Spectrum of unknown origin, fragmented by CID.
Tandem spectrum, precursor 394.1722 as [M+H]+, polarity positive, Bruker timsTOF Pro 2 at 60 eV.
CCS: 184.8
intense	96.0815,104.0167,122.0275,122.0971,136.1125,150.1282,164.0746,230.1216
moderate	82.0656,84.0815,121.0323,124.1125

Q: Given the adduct [M+H]+, what is the neutral mass? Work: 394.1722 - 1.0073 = 393.1649 Da.
Considering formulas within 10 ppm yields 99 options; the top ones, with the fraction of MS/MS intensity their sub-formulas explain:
C15H25F2N5O3S +0.8 ppm, 100%
C17H31NO5S2 +1.4 ppm, 100%
C19H28N3O2PS +2.4 ppm, 100%
Result: C17H31NO5S2 (+1.4 ppm, RDBE 3). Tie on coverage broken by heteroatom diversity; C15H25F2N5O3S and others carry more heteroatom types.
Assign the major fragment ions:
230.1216 C11H20NO2S+, loss of C6H12O3S
164.0746 C6H14NO2S+, loss of C11H18O3S
150.1282 C10H16N+, loss of C7H16O5S2
136.1125 C9H14N+, loss of C8H18O5S2
122.0275 C3H8NO2S+, loss of C14H24O3S
Output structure CC(C)C(C(=O)N1CCC(C)S(=O)(=O)CC1)S(=O)(=O)C1CCCCC1, formula C17H31NO5S2.
